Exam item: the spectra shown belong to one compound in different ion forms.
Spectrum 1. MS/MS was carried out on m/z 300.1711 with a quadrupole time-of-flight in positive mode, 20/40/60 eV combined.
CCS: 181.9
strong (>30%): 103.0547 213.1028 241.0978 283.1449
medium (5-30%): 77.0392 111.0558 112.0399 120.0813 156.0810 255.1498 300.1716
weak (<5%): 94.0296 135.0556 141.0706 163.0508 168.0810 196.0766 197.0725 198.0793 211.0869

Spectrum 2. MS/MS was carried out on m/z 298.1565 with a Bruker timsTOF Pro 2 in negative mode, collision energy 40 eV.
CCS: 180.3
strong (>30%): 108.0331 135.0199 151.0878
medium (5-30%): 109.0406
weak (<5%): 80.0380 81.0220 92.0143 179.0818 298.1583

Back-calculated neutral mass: 299.1638 from 300.1711 as [M+H]+; 299.1638 from 298.1565 as [M-H]-.
- Elemental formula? C17H21N3O2
- Annotated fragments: from the [M-H]- precursor, 179.0818 C9H11N2O2-; 151.0878 C8H11N2O-; 135.0199 C6H3N2O2-; 109.0406 C5H5N2O-; 108.0331 C5H4N2O-
- Elucidated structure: CCCOc1cncc(NC(=O)C(C)(N)c2ccccc2)c1
